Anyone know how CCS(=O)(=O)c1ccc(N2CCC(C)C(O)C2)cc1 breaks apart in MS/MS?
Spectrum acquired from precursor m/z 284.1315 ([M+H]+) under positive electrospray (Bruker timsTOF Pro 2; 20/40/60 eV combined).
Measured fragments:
dominant: [173.1207; 266.1219; 284.1321]
intermediate: [103.0420; 131.0734; 191.1313; 196.0434; 198.0592; 224.0748; 238.0908]
CCS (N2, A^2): 171.7
